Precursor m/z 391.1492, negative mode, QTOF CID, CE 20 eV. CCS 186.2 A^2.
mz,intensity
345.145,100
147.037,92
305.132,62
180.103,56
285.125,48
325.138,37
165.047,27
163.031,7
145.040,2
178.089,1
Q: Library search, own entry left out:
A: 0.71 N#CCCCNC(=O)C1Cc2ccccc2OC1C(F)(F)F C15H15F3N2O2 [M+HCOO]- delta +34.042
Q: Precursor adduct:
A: [M+HCOO]-
Q: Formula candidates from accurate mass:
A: C16H21F3N2O3 (+1.6 ppm), C14H18N8O3 (+2.3 ppm), C21H24ClFO (+3.0 ppm), C12H17F3N8O (+9.4 ppm); 65 CHNOPSFCl formulas within 10 ppm
Q: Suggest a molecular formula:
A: C16H21F3N2O3
Q: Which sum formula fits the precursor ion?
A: C17H22F3N2O5-
Q: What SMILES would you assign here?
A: CCC1OCCCC1C(=O)NCc1ccncc1OCC(F)(F)F
